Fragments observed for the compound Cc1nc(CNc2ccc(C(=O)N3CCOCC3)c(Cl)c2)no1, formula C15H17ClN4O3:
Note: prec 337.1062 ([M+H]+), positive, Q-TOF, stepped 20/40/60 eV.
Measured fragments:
tall [over 30%]: 166.0064 [C8H5ClNO+], 250.0381 [C11H9ClN3O2+], 253.0738 [C12H14ClN2O2+], 337.1060 [C15H18ClN4O3+]
medium [5 to 30%]: 70.0288 [C3H4NO+], 102.0343 [C7H4N+], 110.9994 [C6H4Cl+], 114.0548 [C5H8NO2+], 138.0111 [C7H5ClN+], 139.0188, 140.0258 [C7H7ClN+]
short [up to 5%]: 104.0495 [C7H6N+]
Ion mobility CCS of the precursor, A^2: 242.9
